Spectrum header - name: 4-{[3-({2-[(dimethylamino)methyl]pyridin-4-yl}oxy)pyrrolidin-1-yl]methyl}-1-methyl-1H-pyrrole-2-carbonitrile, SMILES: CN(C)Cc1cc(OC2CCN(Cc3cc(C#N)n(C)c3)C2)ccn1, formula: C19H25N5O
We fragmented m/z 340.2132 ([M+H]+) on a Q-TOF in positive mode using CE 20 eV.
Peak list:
strong (>30%): 119.0611 [C7H7N2+] 188.1191 [C11H14N3+] 340.2136 [C19H26N5O+]
medium (5-30%): 153.1031 [C8H13N2O+]
weak (<5%): 233.1294
